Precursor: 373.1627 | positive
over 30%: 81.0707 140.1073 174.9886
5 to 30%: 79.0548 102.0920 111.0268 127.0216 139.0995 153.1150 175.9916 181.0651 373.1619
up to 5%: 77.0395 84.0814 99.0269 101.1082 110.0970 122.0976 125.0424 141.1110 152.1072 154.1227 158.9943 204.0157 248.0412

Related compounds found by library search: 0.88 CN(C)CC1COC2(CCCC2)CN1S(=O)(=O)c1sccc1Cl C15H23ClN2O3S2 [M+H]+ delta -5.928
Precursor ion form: [M+H]+
Formula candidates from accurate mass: C19H23F3O4 (+1.6 ppm), C17H28N2O3S2 (+3.5 ppm), C16H30ClFO4S (+4.5 ppm), C15H25F4N2O2P (-9.5 ppm), C20H22ClFN4 (+10.0 ppm); 88 CHNOPSFCl formulas within 10 ppm
Which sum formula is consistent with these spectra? C17H28N2O3S2
m/z 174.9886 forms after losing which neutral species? C11H22N2O
Please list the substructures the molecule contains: tertiary amine, sulfonamide, morpholine, thiophene
What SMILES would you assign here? Cc1cc(C)c(S(=O)(=O)N2CC3(CCCC3)OCC2CN(C)C)s1
Which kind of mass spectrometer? Bruker timsTOF Pro 2
Energy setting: 40 eV
